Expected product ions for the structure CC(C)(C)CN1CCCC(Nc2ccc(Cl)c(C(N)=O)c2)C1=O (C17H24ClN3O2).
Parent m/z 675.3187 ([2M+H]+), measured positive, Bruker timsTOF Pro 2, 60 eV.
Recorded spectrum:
over 30%: 321.137 [C17H22ClN2O2+] | 5 to 30%: 223.064 [C11H12ClN2O+] 140.144 [C9H18N+] | up to 5%: 293.141 [C16H22ClN2O+]
Collision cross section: 249.8
